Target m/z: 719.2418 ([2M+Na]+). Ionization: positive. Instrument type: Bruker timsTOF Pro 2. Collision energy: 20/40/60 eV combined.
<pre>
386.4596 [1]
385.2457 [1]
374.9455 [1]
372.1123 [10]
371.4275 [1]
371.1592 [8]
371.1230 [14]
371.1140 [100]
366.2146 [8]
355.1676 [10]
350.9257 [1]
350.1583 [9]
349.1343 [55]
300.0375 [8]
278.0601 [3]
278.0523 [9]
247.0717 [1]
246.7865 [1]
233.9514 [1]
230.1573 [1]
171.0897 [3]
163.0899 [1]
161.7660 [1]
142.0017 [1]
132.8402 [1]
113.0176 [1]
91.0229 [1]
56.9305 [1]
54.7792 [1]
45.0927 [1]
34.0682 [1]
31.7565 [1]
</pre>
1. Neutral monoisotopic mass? 348.1256
2. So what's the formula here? C16H20N4O3S
3. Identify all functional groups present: amide, sulfone, benzene ring
4. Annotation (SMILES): Cc1ccccc1-c1nnc(S(=O)(=O)CC(=O)N(C)C2CC2)n1C
